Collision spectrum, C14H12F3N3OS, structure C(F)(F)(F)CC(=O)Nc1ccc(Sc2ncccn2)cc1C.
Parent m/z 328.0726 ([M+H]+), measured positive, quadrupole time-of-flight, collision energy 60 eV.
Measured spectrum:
106.066 100
107.073 65
184.087 33
138.038 21
111.006 19
77.039 15
79.054 11
168.069 10
201.048 9
83.011 9
90.999 9
94.065 9
157.076 8
169.071 7
159.092 7
134.060 7
130.065 7
158.084 6
185.072 6
144.068 6
Collision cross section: 171.9
